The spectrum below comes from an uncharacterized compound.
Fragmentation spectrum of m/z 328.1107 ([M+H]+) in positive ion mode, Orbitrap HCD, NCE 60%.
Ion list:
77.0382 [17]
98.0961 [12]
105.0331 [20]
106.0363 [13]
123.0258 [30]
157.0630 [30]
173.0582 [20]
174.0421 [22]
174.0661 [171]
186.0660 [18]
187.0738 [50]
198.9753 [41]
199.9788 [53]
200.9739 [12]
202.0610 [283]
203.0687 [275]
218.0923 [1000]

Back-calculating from [M+H]+, 328.1107 - 1.0073 yields a neutral mass of 327.1034 Da.
Taking C17H17N3O2S from the 29 candidates at 5 ppm (-2.2 ppm error, RDBE 11).
Peak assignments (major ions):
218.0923 C11H12N3O2+, loss of C6H6S
203.0687 C10H9N3O2+, loss of C7H9S
202.0610 C10H8N3O2+, loss of C7H10S
187.0738 C10H9N3O+, loss of C7H9OS
174.0661 C9H8N3O+, loss of C8H10OS
157.0630 C9H7N3+, loss of C8H11O2S
123.0258 C7H7S+, loss of C10H11N3O2
Suggested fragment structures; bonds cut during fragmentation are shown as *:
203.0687 *N(*)c1ncnc2cc(OC)c(OC)cc12
202.0610 *N(*)c1ncnc2cc(OC)c(OC)cc12
123.0258 *CCc1sccc1C*
The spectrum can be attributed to 6,7-dimethoxy-4-{4H,5H,6H,7H-thieno[3,2-c]pyridin-5-yl}quinazoline, C17H17N3O2S, COc1cc2ncnc(N3CCc4sccc4C3)c2cc1OC.
